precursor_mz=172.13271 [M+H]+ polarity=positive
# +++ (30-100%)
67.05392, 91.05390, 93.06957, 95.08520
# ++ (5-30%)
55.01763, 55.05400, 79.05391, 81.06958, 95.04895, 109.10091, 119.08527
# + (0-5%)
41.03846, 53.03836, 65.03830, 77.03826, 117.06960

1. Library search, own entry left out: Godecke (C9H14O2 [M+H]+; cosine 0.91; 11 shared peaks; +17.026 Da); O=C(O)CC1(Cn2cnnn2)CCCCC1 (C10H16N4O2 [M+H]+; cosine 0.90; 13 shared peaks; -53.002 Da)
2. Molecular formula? C9H17NO2
3. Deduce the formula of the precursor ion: C9H18NO2+
4. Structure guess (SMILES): C1(CCC(=O)O)CCCCC1N
5. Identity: 3-(2-aminocyclohexyl)propanoic acid
6. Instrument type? Orbitrap ID-X
7. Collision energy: 60% (normalized)
